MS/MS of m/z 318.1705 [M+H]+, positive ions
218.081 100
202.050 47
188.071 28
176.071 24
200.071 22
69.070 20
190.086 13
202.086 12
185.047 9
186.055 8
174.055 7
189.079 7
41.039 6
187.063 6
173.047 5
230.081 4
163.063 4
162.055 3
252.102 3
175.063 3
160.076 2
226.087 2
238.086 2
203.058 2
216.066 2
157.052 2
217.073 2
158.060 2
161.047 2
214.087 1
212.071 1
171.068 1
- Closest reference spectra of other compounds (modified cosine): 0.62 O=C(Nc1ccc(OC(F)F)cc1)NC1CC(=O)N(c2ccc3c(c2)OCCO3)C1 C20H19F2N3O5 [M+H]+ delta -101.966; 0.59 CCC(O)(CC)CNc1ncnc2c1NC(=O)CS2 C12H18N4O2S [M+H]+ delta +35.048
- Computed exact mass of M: 317.1627
- Proposed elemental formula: C18H23NO4
- Identify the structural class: Organoheterocyclic compounds / Furopyridines
- Biosynthetic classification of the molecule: Alkaloids / Anthranilic acid alkaloids
- Write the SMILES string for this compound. C(CC1(OC)c2nc3occc3c(OC)c2CCC1O)=C(C)C
- So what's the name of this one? Haplophyllidine
- Instrument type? Orbitrap ID-X
- CE: NCE 60%
